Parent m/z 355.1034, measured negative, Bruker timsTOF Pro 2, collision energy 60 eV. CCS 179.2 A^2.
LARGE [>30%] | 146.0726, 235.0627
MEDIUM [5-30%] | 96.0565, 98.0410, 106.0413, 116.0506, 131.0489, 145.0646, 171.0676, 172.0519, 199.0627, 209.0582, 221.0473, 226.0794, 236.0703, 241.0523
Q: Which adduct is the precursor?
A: [M-H]-
Q: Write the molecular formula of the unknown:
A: C15H15F3N4O3
Q: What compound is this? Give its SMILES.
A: Cc1cc2ncc(C(=O)N3CCC(C(=O)O)(C(F)(F)F)C3)c(C)n2n1
